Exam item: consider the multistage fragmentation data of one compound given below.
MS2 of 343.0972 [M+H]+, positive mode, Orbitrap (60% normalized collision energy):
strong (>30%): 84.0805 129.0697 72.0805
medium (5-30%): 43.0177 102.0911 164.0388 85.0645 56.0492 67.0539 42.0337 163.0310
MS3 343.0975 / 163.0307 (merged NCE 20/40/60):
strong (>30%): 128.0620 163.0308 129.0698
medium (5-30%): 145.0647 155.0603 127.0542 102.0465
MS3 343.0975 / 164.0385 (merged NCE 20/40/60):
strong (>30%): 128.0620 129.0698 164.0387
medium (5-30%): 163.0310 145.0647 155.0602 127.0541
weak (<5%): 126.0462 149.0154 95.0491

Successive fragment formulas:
C16H21Cl2N2O2+, minus C6H13ClN2O2 gives C10H8Cl+
C16H21Cl2N2O2+, minus C6H12ClN2O2 gives C10H9Cl+
1. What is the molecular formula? C16H20Cl2N2O2
2. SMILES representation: CC1OCCC1NC(=O)NC1CC(c2ccc(Cl)c(Cl)c2)C1
